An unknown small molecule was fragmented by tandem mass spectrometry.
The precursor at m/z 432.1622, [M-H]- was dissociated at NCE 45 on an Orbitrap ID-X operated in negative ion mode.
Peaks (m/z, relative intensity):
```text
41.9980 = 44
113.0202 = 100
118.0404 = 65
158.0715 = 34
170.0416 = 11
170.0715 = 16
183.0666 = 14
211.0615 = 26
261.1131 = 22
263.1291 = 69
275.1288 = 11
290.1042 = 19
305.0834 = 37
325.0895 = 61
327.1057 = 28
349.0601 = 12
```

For [M-H]- the neutral molecule weighs 432.1622 + 1.0073 = 433.1695.
Against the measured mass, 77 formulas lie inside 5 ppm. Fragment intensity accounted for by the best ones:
C15H29F2N3O7S +0.1 ppm, 71%
C18H25F6NO4 +1.6 ppm, 78%
C16H22F3N7O4 +2.2 ppm, 71%
C18H31N3O5S2 -2.4 ppm, 64%
C24H21F2N5O -4.5 ppm, 90%
Alternative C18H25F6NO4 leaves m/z 118.0404 unexplained; C24H21F2N5O annotates it as C6H4N3-.
With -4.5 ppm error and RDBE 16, C24H21F2N5O fits the fragments better than the alternatives.
Interpreting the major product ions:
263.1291 C16H15N4-, loss of C8H5F2NO
261.1131 C16H13N4-, loss of C8H7F2NO
211.0615 C11H7N4O-, loss of C13H13F2N
158.0715 C9H8N3-, loss of C15H12F2N2O
118.0404 C6H4N3-, loss of C18H16F2N2O
113.0202 C6H3F2-, loss of C18H17N5O
41.9980 CNO-, loss of C23H20F2N4; cyanate
Structural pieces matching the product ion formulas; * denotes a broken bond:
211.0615 *C(=O)N1CCC2(C1)Nc1cccnc1N=C2*
113.0202 *c1cc(F)ccc1F
In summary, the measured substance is O=C(c1cc(F)ccc1F)N1CCC2(C1)Nc1cccnc1N=C2NCc1ccccc1, of composition C24H21F2N5O.
